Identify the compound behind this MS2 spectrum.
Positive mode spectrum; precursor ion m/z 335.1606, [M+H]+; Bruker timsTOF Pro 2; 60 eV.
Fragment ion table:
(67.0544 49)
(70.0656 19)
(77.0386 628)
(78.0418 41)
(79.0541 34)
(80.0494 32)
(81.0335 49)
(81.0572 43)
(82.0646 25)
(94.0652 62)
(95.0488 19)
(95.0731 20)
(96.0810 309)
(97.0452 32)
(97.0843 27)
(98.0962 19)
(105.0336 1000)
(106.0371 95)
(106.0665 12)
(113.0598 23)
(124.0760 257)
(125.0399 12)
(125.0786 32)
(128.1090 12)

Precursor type [M+H]+; M(neutral) = 335.1606 - 1.0073 = 334.1533 Da.
Even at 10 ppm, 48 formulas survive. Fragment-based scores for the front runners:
C17H22N2O5 +1.4 ppm, 97%
C10H19FN8O4 +6.0 ppm, 99%
C15H19FN6O2 -6.1 ppm, 99%
C15H21F3N2O3 +8.7 ppm, 99%
Result: C17H22N2O5 (+1.4 ppm, RDBE 8). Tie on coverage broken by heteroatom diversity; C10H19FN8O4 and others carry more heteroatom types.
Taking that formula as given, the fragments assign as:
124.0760 C7H10NO+, loss of C10H13NO4
105.0336 C7H5O+, loss of C10H18N2O4; benzoyl
96.0810 C6H10N+, loss of C11H13NO5
94.0652 C6H8N+, loss of C11H15NO5
77.0386 C6H5+, loss of C11H18N2O5; phenyl
Fragment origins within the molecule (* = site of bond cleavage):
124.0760 *N1CCCC(*)(COC)C1
105.0336 *C(=O)c1ccccc1
77.0386 *c1ccccc1
Spectrum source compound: c1cccc(C(=O)NCC(=O)N2CCCC(COC)(C(=O)O)C2)c1, C17H22N2O5.
